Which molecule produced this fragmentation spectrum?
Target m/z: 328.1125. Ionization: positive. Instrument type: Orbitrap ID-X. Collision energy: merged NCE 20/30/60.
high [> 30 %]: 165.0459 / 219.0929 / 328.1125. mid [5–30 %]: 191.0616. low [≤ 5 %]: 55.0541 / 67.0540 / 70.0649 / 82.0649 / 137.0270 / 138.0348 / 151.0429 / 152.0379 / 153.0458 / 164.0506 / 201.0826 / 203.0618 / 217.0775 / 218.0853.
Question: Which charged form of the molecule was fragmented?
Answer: [M+H]+
Question: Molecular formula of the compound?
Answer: C14H18FN3O3S
Question: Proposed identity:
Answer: N-[1-(6-fluoro-1,3-benzoxazol-2-yl)piperidin-4-yl]-N-methylmethanesulfonamide
Question: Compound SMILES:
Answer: CN(C1CCN(c2nc3ccc(F)cc3o2)CC1)S(C)(=O)=O
